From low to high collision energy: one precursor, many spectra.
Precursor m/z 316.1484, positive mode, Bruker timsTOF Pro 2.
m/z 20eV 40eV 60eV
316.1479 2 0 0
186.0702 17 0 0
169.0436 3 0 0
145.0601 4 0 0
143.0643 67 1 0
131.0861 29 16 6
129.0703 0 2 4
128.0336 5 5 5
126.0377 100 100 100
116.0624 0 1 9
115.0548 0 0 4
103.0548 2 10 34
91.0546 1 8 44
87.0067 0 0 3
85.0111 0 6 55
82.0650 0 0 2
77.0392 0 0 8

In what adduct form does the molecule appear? [M+H]+. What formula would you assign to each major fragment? 186.0702 C7H12N3OS+, 143.0643 C6H11N2S+, 131.0861 C10H11+, 126.0377 C6H8NS+, 103.0548 C8H7+, 91.0546 C7H7+. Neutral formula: C17H21N3OS. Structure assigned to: 1-[1-(2-methyl-1,3-thiazol-4-yl)ethyl]-3-(1-phenylcyclobutyl)urea. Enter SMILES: Cc1nc(C(C)NC(=O)NC2(c3ccccc3)CCC2)cs1.
